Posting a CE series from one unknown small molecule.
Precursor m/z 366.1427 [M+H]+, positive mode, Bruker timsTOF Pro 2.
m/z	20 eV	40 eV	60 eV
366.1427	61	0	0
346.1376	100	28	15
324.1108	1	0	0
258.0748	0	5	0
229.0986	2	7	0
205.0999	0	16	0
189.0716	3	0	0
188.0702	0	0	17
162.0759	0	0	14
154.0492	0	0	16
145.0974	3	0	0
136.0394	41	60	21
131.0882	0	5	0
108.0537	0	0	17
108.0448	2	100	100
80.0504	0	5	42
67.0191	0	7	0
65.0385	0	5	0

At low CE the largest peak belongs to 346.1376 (C18H18F2N3O2+); by high CE, 108.0448 (C6H6NO+) is largest.
1. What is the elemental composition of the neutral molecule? C18H18F3N3O2
2. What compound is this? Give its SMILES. Cc1cc(C(=O)N2CCN(c3ccc(C(F)(F)F)cc3)CC2)cc(O)n1
